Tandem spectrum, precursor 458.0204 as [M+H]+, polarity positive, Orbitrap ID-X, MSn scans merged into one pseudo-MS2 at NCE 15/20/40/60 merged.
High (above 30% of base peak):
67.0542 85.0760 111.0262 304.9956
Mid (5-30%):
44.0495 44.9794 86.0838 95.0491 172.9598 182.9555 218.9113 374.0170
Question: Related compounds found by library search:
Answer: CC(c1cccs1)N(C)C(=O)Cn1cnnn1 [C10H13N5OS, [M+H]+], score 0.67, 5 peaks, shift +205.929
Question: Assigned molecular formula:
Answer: C17H20BrN3O3S2
Question: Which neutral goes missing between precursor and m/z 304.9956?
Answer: C7H7NOS
Question: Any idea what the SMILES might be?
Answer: O=S(=O)(c1cccc(Br)c1)N1CCN(C(=O)NC(C)c2cccs2)CC1
